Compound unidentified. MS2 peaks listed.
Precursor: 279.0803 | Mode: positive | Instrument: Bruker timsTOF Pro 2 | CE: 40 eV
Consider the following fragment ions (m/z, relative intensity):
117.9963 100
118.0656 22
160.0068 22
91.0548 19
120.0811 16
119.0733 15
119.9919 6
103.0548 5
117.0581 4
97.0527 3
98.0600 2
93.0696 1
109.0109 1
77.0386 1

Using [M+H-NH3]+, the arithmetic 279.0803 + 16.0193 gives 295.0996 Da for M.
35 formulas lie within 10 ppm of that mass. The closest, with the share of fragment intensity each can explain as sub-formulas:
C13H17N3O3S +1.7 ppm, 100%
C10H18FN3O4S -2.1 ppm, 100%
C10H15F2N3O5 +5.4 ppm, 100%
Fragments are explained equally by C13H17N3O3S and C10H15F2N3O5; identified formula C13H17N3O3S (+1.7 ppm, RDBE 7).
Top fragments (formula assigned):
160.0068 C5H6NO3S+, loss of C8H9N
120.0811 C8H10N+, loss of C5H5NO3S
118.0656 C8H8N+, loss of C5H7NO3S
117.9963 C3H4NO2S+, loss of C10H11NO
91.0548 C7H7+, loss of C6H8N2O3S; benzyl/tropylium
Q: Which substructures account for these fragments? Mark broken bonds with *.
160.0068 *S(=O)(=O)c1c(C)noc1C
120.0811 *CC(N)c1ccccc1
118.0656 *CC(N)c1ccccc1
91.0548 *C(*)c1ccccc1
The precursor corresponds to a C13H17N3O3S species with structure Cc1noc(C)c1S(=O)(=O)NCC(N)c1ccccc1.
